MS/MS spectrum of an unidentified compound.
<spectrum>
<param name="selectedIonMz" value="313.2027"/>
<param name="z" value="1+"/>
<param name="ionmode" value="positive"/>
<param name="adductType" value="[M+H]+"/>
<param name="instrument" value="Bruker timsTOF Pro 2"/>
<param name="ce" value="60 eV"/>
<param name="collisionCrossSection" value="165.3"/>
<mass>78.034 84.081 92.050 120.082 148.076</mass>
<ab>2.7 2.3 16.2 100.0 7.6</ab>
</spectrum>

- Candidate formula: C18H24N4O
- Molecular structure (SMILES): C1C(n2ccnc2C)CCCN1C(=O)CCCc1ccccn1
